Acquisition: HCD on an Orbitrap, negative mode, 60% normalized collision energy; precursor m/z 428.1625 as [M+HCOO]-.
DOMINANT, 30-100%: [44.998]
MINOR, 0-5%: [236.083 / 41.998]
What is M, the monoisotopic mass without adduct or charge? 383.1645. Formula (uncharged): C21H22FN3O3. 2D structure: O=C(CN1CCN(c2ccc(F)cc2)C1=O)NCC1Cc2ccccc2CO1.
